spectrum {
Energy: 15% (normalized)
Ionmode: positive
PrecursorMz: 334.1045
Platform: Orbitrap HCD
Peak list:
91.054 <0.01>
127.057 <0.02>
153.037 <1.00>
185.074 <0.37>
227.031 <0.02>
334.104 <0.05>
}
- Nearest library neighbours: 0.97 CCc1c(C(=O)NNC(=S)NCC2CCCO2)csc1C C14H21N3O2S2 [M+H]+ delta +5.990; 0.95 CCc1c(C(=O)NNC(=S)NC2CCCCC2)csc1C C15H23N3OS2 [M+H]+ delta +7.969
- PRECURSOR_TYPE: [M+H]+
- Possible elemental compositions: C8H12F5N7O2 (-0.1 ppm), C16H19N3OS2 (+0.8 ppm), C14H21FNO3PS (+2.5 ppm), C12H20Cl2F3N3 (-4.2 ppm), C15H24ClNOS2 (-4.7 ppm); 36 CHNOPSFCl formulas within 5 ppm
- Molecular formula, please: C16H19N3OS2
- What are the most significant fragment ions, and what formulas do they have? 185.074 C8H13N2OS+; 153.037 C8H9OS+
- Record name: N-benzyl-2-[(4-ethyl-5-methyl-3-thienyl)carbonyl]hydrazinecarbothioamide
- What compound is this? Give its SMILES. CCc1c(C(=O)NNC(=S)NCc2ccccc2)csc1C
